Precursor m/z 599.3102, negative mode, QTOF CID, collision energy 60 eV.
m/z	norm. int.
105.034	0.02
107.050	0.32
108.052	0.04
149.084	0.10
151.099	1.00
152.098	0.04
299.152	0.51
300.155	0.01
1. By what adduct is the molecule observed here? [2M-H]-
2. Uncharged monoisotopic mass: 300.1586
3. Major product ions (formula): 299.152 C16H19N4O2-, 151.099 C7H11N4-, 149.084 C7H9N4-, 107.050 C7H7O-
4. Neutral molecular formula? C16H20N4O2
5. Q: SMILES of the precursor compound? n1c[nH]c(C2CCN(C(=O)COc3ccc(C)cc3)CC2)n1
